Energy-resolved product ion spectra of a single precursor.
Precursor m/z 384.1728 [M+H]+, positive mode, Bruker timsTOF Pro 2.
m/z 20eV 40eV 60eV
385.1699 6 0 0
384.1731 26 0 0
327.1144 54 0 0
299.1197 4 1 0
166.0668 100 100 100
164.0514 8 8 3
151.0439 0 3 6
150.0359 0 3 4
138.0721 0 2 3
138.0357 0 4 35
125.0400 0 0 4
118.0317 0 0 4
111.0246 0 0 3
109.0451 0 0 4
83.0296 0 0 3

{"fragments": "327.1144 C18H16FN2O3+, 166.0668 C9H9FNO+, 138.0357 C7H5FNO+", "formula": "C21H22FN3O3", "smiles": "O=C(CN1CCOc2cccc(F)c21)NCc1cccc(C(=O)NC2CC2)c1"}
